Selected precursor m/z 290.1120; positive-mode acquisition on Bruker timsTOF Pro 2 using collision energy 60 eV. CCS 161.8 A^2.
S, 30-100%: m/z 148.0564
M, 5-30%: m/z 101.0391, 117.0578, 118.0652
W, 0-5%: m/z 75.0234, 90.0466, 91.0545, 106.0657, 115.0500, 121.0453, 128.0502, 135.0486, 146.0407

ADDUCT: [M+H]+
FORMULA: C12H14F3N3O2
SMILES: CNC(=O)NC(=O)CNc1ccccc1CC(F)(F)F
